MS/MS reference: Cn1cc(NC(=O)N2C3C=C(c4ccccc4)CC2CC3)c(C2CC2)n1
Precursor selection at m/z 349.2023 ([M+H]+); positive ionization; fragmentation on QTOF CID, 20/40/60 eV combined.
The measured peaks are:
164.082 100
349.203 53
136.051 31
186.128 17
91.055 13
169.102 9
149.059 5
109.077 3
105.071 3
119.061 3
141.070 3
128.063 3
137.072 3
122.075 3
95.063 2
123.053 2
